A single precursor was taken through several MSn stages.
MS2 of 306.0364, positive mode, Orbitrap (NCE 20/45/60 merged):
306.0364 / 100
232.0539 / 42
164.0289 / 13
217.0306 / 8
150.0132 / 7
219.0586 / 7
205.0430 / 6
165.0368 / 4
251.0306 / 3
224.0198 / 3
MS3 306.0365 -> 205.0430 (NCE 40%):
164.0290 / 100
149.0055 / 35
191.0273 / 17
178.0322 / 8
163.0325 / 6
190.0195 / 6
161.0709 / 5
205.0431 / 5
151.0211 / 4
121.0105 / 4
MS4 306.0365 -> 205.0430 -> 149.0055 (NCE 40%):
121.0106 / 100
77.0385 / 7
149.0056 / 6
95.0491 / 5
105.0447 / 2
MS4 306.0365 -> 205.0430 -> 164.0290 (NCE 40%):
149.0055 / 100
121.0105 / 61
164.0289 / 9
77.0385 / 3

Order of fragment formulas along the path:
C13H12N3O2S2+ -(C3H3NOS)-> C10H9N2OS+ -(C2H4N2)-> C8H5OS+
C13H12N3O2S2+ -(C3H3NOS)-> C10H9N2OS+ -(CHN2)-> C9H8OS+
Question: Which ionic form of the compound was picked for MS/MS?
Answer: [M+H]+
Question: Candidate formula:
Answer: C13H11N3O2S2
Question: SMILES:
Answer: COc1ccc(-c2csc(N3C(=O)CNC3=S)n2)cc1
Question: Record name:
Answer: 3-[4-(4-methoxyphenyl)-1,3-thiazol-2-yl]-2-thioxoimidazolidin-4-one
